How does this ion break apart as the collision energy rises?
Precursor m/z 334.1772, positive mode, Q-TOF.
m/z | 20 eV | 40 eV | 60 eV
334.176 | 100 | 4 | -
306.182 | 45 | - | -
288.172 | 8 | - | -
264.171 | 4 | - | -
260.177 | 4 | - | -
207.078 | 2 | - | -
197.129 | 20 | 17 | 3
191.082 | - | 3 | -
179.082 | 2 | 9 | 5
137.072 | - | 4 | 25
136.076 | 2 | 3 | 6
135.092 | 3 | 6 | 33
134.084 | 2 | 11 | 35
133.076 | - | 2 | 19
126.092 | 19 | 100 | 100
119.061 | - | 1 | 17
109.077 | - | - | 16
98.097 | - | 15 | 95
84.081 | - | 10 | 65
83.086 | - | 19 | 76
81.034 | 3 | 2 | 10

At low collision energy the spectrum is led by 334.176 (C17H24N3O4+); at high energy, 126.092 (C7H12NO+) takes over.
Adduct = [M+H]+
Fragments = 306.182 C16H24N3O3+; 197.129 C10H17N2O2+; 137.072 C7H9N2O+; 135.092 C8H11N2+; 134.084 C8H10N2+; 133.076 C8H9N2+; 126.092 C7H12NO+; 119.061 C7H7N2+
Formula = C17H23N3O4
Smiles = Cc1ccc(N2CCN(C(=O)C(=O)N3CCCC(C)C3)CC2=O)o1
